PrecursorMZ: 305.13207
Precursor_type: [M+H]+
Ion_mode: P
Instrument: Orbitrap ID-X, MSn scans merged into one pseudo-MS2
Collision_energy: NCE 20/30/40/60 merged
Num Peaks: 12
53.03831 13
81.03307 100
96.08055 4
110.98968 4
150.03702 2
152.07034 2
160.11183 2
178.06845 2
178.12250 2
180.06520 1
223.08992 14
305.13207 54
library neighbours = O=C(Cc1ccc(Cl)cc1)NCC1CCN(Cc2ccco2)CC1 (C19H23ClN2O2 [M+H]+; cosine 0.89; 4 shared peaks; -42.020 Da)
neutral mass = 304.1245
candidate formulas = C7H22FN6O2PS (+0.4 ppm), C16H20N2O2S (+0.8 ppm), C11H15F3N6O (-3.8 ppm); 21 CHNOPSFCl formulas within 5 ppm
formula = C16H20N2O2S
fragments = 223.08992 C11H15N2OS+; 110.98968 C5H3OS+; 96.08055 C6H10N+; 81.03307 C5H5O+; 53.03831 C4H5+
smiles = O=C(NCC1CCN(Cc2ccco2)CC1)c1cccs1
